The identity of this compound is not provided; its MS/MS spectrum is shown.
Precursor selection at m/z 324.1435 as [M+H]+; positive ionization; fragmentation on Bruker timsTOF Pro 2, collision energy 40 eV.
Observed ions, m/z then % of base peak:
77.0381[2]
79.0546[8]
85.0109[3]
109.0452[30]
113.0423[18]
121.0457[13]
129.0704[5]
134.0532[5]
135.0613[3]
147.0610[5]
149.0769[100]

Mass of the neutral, [M+H]+ basis: 324.1435 - 1.0073 = 323.1362 Da
Elemental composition C17H22FNO2S (+2.2 ppm, RDBE 7), picked from 37 formulas within 10 ppm.
Going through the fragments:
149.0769 C10H10F+, loss of C7H13NO2S
147.0610 C10H8F+, loss of C7H15NO2S
134.0532 C9H7F+, loss of C8H16NO2S
121.0457 C8H6F+, loss of C9H17NO2S
113.0423 C6H9S+, loss of C11H14FNO2
109.0452 C7H6F+, loss of C10H17NO2S; fluorobenzyl
79.0546 C6H7+, loss of C11H16FNO2S
Which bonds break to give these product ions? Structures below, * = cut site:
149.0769 *C1(c2cccc(F)c2)CCC1
147.0610 *C1(c2cccc(F)c2)CCC1
113.0423 *CC1(*)CCSCC1
79.0546 *c1cccc(*)c1
All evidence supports C17H22FNO2S with the connectivity O=C(NCC1(O)CCSCC1)C1(c2cccc(F)c2)CCC1.
